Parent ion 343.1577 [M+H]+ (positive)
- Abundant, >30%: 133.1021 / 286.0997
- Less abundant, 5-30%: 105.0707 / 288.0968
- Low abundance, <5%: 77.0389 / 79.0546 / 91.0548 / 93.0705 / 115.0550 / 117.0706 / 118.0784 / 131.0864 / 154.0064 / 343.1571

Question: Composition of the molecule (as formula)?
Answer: C20H23ClN2O
Question: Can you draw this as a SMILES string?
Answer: Cc1cc(C)c(CNc2ccc(C(=O)NC3CC3)c(Cl)c2)c(C)c1
Question: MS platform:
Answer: Bruker timsTOF Pro 2
Question: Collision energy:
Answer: stepped 20/40/60 eV
Question: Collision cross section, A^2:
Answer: 192.1
